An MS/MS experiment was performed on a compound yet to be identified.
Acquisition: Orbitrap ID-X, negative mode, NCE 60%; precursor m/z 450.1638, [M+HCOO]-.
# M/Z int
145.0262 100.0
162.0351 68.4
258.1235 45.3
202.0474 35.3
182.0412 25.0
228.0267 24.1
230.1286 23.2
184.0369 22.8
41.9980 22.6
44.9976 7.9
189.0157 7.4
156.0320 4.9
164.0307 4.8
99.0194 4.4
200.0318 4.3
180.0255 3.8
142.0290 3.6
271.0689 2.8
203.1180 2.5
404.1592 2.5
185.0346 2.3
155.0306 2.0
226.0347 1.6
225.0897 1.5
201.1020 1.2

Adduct [M+HCOO]- -> M = 450.1638 - 44.9982 = 405.1656 Da
Accurate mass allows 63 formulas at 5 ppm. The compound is C21H22F3N3O2 (-2.0 ppm, 11 rings plus double bonds).
Explained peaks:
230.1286 C13H16N3O-, loss of C9H7F3O3
164.0307 C9H4F2N-, loss of C13H19FN2O4
156.0320 C9H4N2O-, loss of C13H19F3NO3
99.0194 C3H3N2O2-, loss of C19H20F3NO2
41.9980 CNO-, loss of C21H23F3N2O3; cyanate
For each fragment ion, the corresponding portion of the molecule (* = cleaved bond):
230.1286 *NCC(=O)NC1CCN(Cc2ccccc2)C1
99.0194 *NC(=O)CNC(*)=O
Record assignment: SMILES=O=C(CNC(=O)c1cccc(C(F)(F)F)c1)NC1CCN(Cc2ccccc2)C1; formula=C21H22F3N3O2
